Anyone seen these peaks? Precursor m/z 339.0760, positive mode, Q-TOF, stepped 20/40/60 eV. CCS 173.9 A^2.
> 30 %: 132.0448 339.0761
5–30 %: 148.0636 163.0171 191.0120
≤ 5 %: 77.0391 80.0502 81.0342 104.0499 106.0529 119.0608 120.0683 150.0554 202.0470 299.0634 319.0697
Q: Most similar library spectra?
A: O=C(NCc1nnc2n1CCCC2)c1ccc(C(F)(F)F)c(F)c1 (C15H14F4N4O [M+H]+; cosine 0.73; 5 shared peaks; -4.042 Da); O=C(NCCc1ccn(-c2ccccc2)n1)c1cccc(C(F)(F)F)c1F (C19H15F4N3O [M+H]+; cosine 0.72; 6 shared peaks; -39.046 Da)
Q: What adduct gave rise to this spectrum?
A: [M+H]+
Q: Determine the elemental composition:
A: C16H10F4N2O2
Q: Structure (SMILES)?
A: Cc1nc2ccc(NC(=O)c3ccc(F)cc3C(F)(F)F)cc2o1
